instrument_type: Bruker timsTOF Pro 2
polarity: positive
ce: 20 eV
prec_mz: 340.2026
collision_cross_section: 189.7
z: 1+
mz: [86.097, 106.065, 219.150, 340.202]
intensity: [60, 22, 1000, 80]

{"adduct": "[M+H]+", "candidate_formulas": "C15H28F3N3S (-0.8 ppm), C20H25N3O2 (+1.9 ppm), C10H26FN9OS (-3.5 ppm), C15H26ClN7 (+4.4 ppm), C13H30N3O5P (+8.9 ppm); 29 CHNOPSFCl formulas within 10 ppm", "formula": "C20H25N3O2", "smiles": "c1cccc(NC(=O)CN(CC(=O)Nc2ccccc2)CC(C)C)c1", "name": "2-[(2-methylpropyl)[(phenylcarbamoyl)methyl]amino]-N-phenylacetamide"}
